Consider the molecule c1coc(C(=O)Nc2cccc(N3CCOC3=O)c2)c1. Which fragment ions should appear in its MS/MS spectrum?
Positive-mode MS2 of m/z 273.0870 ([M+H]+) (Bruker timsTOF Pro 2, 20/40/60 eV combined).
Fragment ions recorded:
    95.0134(1.00) <C5H3O2+>
    205.0615(0.91) <C10H9N2O3+>
    273.0871(0.62) <C14H13N2O4+>
    91.0548(0.15)
    255.0763(0.14) <C14H11N2O3+>
    162.0555(0.10) <C9H8NO2+>
    117.0582(0.10) <C8H7N+>
    106.0660(0.09) <C7H8N+>
    161.0716(0.08) <C9H9N2O+>
    118.0644(0.06) <C8H8N+>
    177.0661(0.05) <C9H9N2O2+>
    77.0386(0.04) <C6H5+>
    134.0608(0.04) <C8H8NO+>
    245.0916(0.04) <C13H13N2O3+>
    79.0549(0.04) <C6H7+>
    116.0501(0.03) <C8H6N+>
    133.0769(0.03) <C8H9N2+>
    92.0524(0.03)
    105.0340(0.03) <C7H5O+>
    119.0371(0.02) <C7H5NO+>
CCS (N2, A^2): 156.7
